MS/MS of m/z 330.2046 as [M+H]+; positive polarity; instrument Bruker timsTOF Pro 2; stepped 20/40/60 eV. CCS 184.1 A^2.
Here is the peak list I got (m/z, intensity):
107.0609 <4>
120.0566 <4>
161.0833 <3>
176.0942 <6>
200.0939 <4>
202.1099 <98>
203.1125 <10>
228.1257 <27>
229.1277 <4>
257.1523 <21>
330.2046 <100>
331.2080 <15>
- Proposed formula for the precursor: C16H24N7O+
- Proposed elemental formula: C16H23N7O
- Structure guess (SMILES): CCNC(=O)CN1CCN(c2ccc(-n3ccc(C)n3)nn2)CC1
- Putative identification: N-ethyl-2-{4-[6-(3-methyl-1H-pyrazol-1-yl)pyridazin-3-yl]piperazin-1-yl}acetamide
